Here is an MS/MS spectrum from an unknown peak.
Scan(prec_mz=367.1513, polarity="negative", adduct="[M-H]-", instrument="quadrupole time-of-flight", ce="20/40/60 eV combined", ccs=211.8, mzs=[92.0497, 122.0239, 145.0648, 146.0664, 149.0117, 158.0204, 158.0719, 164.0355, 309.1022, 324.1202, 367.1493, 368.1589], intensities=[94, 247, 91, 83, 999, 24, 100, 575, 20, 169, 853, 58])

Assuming [M-H]-, subtracting the adduct gives 367.1513 + 1.0073 = 368.1586 Da for the neutral.
Mass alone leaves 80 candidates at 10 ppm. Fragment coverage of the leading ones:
C15H26F2N2O4S +1.2 ppm, 89%
C10H24N8O5S -1.3 ppm, 88%
C11H25FN8OS2 +2.4 ppm, 92%
C18H20N6O3 -3.0 ppm, 97%
C10H21FN8O6 +4.8 ppm, 93%
Note: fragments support C18H20N6O3 best. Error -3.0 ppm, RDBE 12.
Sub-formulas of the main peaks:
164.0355 C8H6NO3-, loss of C10H13N5
92.0497 C6H6N-, loss of C12H13N5O3
Parts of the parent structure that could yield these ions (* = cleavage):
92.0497 *Nc1cccc(*)c1
Candidate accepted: n1nnc(C)n1-c1cccc(NCC(=O)Nc2ccc(OC)c(OC)c2)c1, C18H20N6O3.
